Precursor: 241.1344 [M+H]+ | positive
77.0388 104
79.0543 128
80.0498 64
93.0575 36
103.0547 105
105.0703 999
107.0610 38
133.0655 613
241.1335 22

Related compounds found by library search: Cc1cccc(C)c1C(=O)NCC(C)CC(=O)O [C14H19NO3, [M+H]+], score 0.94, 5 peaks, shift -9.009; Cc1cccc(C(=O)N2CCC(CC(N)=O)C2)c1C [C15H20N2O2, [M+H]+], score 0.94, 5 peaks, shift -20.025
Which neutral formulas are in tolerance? C15H16N2O (+3.6 ppm), C14H21ClO (-4.0 ppm), C10H22FO3P (-8.1 ppm); 10 CHNOPSFCl formulas within 10 ppm
What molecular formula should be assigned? C15H16N2O
Which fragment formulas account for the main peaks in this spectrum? 133.0655 C9H9O+; 105.0703 C8H9+; 103.0547 C8H7+; 80.0498 C5H6N+; 77.0388 C6H5+
Diagnostic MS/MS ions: 77.0388 = phenyl
What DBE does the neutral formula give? 9
Substructures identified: amide, benzene ring, pyridine
What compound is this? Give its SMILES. Cc1cc(C)cc(C(=O)NCc2ccncc2)c1
Instrument: Bruker timsTOF Pro 2
Collision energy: 40 eV
CCS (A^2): 166.2
